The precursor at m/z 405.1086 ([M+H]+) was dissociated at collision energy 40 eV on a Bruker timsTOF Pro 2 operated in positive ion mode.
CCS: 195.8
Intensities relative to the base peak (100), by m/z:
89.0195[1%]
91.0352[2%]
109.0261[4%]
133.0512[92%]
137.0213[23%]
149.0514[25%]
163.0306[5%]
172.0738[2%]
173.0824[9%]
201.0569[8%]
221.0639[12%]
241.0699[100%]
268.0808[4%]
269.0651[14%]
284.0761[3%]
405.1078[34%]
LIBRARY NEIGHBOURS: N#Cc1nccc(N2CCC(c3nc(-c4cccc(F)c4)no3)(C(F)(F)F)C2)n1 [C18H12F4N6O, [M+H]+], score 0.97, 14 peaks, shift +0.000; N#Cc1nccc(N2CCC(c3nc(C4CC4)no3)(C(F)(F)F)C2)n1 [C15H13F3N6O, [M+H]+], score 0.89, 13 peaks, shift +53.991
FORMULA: C18H12F4N6O
PRECURSOR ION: C18H13F4N6O+
SMILES: N#Cc1nccc(N2CCC(c3nc(-c4ccc(F)cc4)no3)(C(F)(F)F)C2)n1
